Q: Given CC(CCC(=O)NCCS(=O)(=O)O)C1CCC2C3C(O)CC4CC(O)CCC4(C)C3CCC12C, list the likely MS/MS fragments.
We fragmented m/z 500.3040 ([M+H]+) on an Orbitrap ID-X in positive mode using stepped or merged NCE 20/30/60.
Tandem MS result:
+++ (>30%): 72.0804 [C4H10N+]; 126.0215 [C2H8NO3S+]; 464.2829 [C26H42NO4S+]
++ (5-30%): 201.1635 [C15H21+]; 107.0851 [C8H11+]; 119.0851 [C9H11+]; 133.1008 [C10H13+]; 105.0694 [C8H9+]; 93.0695 [C7H9+]; 215.1793 [C16H23+]; 81.0695 [C6H9+]; 208.0635 [C7H14NO4S+]; 339.2679 [C24H35O+]; 159.1164 [C12H15+]; 95.0851 [C7H11+]; 145.1007 [C11H13+]; 161.1320 [C12H17+]; 147.1161 [C11H15+]; 79.0538 [C6H7+]; 175.1480 [C13H19+]
